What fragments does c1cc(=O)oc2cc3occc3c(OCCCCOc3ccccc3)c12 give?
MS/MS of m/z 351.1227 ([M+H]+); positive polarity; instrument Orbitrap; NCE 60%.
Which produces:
53.039,37 [C4H5+] 55.054,166 [C4H7+] 77.038,165 [C6H5+] 79.054,459 [C6H7+] 91.054,33 [C7H7+] 95.049,484 [C6H7O+] 107.049,999 [C7H7O+] 131.049,82 147.044,166 159.044,59 [C10H7O2+] 203.034,90 [C11H7O4+]
